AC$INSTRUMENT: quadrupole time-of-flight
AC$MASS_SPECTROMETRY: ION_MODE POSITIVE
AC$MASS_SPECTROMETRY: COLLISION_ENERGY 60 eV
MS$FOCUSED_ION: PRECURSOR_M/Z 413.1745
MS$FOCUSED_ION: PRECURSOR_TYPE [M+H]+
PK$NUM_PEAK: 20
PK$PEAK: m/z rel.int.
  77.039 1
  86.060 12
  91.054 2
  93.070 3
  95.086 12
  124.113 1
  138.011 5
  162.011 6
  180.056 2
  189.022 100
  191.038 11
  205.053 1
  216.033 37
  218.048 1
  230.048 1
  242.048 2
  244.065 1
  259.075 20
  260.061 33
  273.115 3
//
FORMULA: C22H25ClN4O2
GROUPS: amide; benzene ring; piperazine; pyrimidine; aryl chloride
SMILES: CC(=O)N1CCN(C(=O)c2ccnc(-c3ccc(Cl)cc3)n2)CC12CCCCC2
NAME: 1-{4-[2-(4-chlorophenyl)pyrimidine-4-carbonyl]-1,4-diazaspiro[5.5]undecan-1-yl}ethan-1-one
